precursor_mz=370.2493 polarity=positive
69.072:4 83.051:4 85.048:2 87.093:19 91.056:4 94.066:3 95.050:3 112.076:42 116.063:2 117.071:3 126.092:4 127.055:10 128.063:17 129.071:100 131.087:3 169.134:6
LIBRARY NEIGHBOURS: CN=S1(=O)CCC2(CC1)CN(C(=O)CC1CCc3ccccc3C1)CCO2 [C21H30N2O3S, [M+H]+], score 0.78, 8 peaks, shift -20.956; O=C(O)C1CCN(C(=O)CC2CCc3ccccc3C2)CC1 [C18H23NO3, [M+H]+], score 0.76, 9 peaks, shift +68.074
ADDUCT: [M+H]+
CANDIDATE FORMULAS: C22H31N3O2 (+1.1 ppm), C16H37Cl2N5 (-1.6 ppm), C19H32F5N (-9.4 ppm); 32 CHNOPSFCl formulas within 10 ppm
FORMULA: C22H31N3O2
FRAGMENTS: 129.071 C10H9+; 112.076 C6H10NO+; 87.093 C4H11N2+
GROUPS: amide; lactam; tertiary amine; benzene ring; piperazine
SMILES: O=C1CCC(N2CCN(C(=O)CC3CCc4ccccc4C3)CC2)CCN1
INSTRUMENT: Bruker timsTOF Pro 2
COLLISION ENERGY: 60 eV
CCS: 189.7
